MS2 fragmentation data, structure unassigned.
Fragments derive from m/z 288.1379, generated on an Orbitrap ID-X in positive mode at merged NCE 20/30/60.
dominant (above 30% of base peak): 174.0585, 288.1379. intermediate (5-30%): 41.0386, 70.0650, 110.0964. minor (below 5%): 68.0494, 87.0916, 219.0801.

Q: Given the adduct [M+H]+, what is the neutral mass? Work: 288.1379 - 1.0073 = 287.1306 Da.
14 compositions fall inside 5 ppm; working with C12H21N3O3S (+0.9 ppm; RDBE 4).
The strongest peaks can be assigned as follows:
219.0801 C8H15N2O3S+, loss of C4H7N
174.0585 C7H12NO2S+, loss of C5H10N2O
110.0964 C7H12N+, loss of C5H10N2O3S
70.0650 C4H8N+, loss of C8H14N2O3S; pyrrolinium (proline/pyrrolidine immonium)
41.0386 C3H5+, loss of C9H17N3O3S
Structural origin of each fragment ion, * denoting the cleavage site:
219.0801 *N(*)C(=O)C1CCCN1S(=O)(=O)C1CC1
174.0585 *C1CCCN1S(=O)(=O)C1CC1
We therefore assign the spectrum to O=C(C1CCCN1S(=O)(=O)C1CC1)N1CCNCC1, a compound of formula C12H21N3O3S.
